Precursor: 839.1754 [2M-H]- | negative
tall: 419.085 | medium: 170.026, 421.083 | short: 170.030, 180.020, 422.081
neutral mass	420.0911
formula	C20H21ClN2O4S
instrument	Bruker timsTOF Pro 2
collision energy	20/40/60 eV combined
ccs	279.9
